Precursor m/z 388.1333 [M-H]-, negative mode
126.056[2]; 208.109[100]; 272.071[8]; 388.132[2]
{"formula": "C19H23N3O4S", "fragments": "272.071 C10H14N3O4S-; 208.109 C10H14N3O2-", "smiles": "O=S(=O)(NCC1CCC(c2nc(C3CC3)no2)O1)C1Cc2ccccc2C1", "instrument": "Bruker timsTOF Pro 2", "collision_energy": "20 eV", "ccs": "192.8"}
